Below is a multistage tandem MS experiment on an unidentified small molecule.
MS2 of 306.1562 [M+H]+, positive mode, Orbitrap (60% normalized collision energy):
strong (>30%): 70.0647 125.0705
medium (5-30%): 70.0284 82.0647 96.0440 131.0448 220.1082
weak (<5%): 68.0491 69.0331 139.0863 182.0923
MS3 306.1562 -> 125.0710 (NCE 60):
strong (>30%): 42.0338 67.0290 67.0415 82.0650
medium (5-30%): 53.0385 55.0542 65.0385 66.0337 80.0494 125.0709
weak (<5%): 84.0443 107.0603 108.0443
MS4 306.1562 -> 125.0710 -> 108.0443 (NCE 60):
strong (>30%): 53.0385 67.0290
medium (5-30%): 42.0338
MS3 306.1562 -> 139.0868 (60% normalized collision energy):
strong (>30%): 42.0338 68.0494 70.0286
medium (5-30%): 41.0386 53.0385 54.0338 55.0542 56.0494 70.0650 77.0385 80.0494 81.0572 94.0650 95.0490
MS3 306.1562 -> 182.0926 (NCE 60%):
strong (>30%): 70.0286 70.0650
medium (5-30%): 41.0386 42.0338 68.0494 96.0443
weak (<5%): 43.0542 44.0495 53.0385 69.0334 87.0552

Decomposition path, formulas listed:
C14H20N5O3+ -(C8H11N3O2)-> C6H9N2O+ -(H3N)-> C6H6NO+
C14H20N5O3+ -(C7H9N3O2)-> C7H11N2O+
C14H20N5O3+ -(C6H8N2O)-> C8H12N3O2+
FORMULA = C14H19N5O3
SMILES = C1CC(Oc2nc(C)cc(C)n2)CN1C(=O)N1CCNC1=O
